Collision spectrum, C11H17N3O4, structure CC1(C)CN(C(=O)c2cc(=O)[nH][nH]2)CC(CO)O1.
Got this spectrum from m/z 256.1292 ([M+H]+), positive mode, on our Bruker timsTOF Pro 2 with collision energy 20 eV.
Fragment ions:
Major, >30%: m/z 256.129 [C11H18N3O4+] 184.072 [C7H10N3O3+] 111.019 [C4H3N2O2+]
Moderate, 5-30%: m/z 238.119 [C11H16N3O3+] 185.066 165.066 [C8H9N2O2+] 146.118 [C7H16NO2+] 140.046 [C5H6N3O2+] 128.107 [C7H14NO+] 128.046 [C4H6N3O2+] 84.081 [C5H10N+]
Minor, <5%: m/z 166.064 110.097 [C7H12N+] 98.097 [C6H12N+] 86.097 [C5H12N+] 72.081 [C4H10N+]
Ion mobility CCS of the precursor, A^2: 158.1
